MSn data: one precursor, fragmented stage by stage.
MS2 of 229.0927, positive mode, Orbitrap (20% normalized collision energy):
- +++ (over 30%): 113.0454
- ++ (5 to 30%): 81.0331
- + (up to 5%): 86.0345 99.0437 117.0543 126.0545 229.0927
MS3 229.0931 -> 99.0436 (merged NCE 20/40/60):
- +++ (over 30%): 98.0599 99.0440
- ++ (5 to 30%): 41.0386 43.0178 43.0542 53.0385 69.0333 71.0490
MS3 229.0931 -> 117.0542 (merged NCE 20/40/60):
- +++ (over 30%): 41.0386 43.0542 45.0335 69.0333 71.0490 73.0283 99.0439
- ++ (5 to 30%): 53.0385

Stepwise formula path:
C8H13N4O4+ -(C3H6N4O2)-> C5H7O2+
C8H13N4O4+ -(C3H4N4O)-> C5H9O3+
- How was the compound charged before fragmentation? [M+H]+
- So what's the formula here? C8H12N4O4
- Likely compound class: Triazines / Triazinones
- Output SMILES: n1cn(C2CC(O)C(CO)O2)c(=O)nc1N
- Name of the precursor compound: Decitabine
